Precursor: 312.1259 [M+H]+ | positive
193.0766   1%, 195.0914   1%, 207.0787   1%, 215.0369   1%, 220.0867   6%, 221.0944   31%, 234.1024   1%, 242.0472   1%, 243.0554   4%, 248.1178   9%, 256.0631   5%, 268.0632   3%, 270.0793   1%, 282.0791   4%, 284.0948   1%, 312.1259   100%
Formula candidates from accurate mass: C10H19ClF5N3 (-0.5 ppm), C18H18ClN3 (-1.0 ppm), C16H14FN5O (+1.2 ppm), C14H19FN3O2P (-4.1 ppm); 16 CHNOPSFCl formulas within 5 ppm. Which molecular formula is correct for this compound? C18H18ClN3. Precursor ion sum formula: C18H19ClN3+. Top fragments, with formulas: 282.0791 C16H13ClN3+, 256.0631 C14H11ClN3+, 248.1178 C16H14N3+, 243.0554 C13H10ClN3+, 221.0944 C14H11N3+, 220.0867 C14H10N3+. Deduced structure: CCC1CCc2nc(N)c(C#N)c(-c3ccccc3Cl)c2C1. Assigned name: 2-amino-4-(2-chlorophenyl)-6-ethyl-5,6,7,8-tetrahydro-3-quinolinecarbonitrile. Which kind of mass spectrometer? Orbitrap ID-X. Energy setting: merged NCE 20/60.
